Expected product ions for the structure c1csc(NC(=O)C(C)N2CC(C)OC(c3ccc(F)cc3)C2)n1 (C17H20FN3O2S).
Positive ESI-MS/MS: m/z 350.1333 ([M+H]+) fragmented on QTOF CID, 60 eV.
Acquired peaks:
LARGE, above 30% of base peak: 84.082 [C5H10N+] 103.055 109.046 [C7H6F+] 123.061 [C8H8F+] 136.056 [C8H7FN+] 146.054 [C10H7F+] 148.057 [C9H7FN+] 150.072 [C9H9FN+] 178.104 [C11H13FN+]. MEDIUM, 5-30%: 77.039 101.017 [C3H5N2S+] 121.046 [C8H6F+] 122.053 [C8H7F+] 127.033 [C5H7N2S+] 133.045 [C9H6F+] 135.048 164.087 [C10H11FN+] 165.095 176.087 [C11H11FN+] 222.130 [C13H17FNO+].
CCS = 185.9
